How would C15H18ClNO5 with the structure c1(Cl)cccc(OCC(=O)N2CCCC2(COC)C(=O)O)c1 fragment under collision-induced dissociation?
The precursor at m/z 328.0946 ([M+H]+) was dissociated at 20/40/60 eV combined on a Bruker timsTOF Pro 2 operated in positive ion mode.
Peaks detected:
Peak m/z: 124.0765 296.0687 282.0896 114.0922 111.0003 96.0814 141.0109
Rel. Int.: 100 76 55 46 43 27 26
assignment: [C7H10NO+] [C14H15ClNO4+] [C14H17ClNO3+] [C6H12NO+] [C6H4Cl+] [C6H10N+] [C7H6ClO+]
